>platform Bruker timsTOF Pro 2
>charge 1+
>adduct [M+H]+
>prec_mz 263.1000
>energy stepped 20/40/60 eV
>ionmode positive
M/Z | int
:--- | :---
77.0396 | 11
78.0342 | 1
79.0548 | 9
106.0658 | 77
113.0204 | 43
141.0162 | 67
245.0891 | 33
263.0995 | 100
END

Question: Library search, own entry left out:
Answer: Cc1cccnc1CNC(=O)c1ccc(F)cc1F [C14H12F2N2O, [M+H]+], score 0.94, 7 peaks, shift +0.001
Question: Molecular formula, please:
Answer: C14H12F2N2O
Question: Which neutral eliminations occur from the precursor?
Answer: H2O (water) to 245.0891
Question: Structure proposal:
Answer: Cc1cccnc1CNC(=O)c1cc(F)ccc1F
